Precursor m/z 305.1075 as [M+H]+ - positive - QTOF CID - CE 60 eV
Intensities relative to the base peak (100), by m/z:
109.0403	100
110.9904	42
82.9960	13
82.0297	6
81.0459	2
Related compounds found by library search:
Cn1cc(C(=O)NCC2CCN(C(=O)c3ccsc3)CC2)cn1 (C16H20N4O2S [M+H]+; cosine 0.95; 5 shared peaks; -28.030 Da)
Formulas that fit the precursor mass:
C14H16N4O2S (+2.7 ppm), C11H15ClF2N6 (-4.1 ppm), C11H22F2O3S2 (+7.8 ppm); 51 CHNOPSFCl formulas within 10 ppm
MolecularFormula:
C14H16N4O2S
Best-matching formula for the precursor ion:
C14H17N4O2S+
What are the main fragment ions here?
110.9904 C5H3OS+, 109.0403 C5H5N2O+, 82.9960 C4H3S+, 82.0297 C4H4NO+
Inferred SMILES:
n1(C)cc(C(=O)N2CCN(C(=O)c3ccsc3)CC2)cn1
